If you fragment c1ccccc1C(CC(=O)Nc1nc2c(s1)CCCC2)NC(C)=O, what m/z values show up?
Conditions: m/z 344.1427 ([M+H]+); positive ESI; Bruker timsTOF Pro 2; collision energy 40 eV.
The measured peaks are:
103.054:11 106.065:39 131.050:53 148.076:8 155.064:100 157.061:6 181.044:72 183.040:4
Ion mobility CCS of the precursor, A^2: 185.9
